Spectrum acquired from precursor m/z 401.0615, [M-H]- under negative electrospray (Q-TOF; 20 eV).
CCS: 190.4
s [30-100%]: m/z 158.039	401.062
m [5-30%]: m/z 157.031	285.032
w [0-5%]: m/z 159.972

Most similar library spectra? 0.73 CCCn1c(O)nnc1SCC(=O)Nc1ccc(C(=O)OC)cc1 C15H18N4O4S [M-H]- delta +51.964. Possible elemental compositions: C16H20Cl2N4O2S (+0.9 ppm), C15H20ClN4O3PS (+1.4 ppm), C12H20Cl2N4O7 (-5.3 ppm), C19H22Cl2FO2P (-7.6 ppm), C12H9F3N8O5 (+9.9 ppm); 248 CHNOPSFCl formulas within 10 ppm. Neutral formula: C16H20Cl2N4O2S. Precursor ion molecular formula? C16H19Cl2N4O2S-. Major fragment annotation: 158.039 C5H8N3OS-. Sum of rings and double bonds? 8. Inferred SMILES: CCCn1c(O)nnc1SC(C(=O)Nc1cc(Cl)ccc1Cl)C(C)C. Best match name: N-(2,5-dichlorophenyl)-2-[(5-hydroxy-4-propyl-4H-1,2,4-triazol-3-yl)sulfanyl]-3-methylbutanamide.
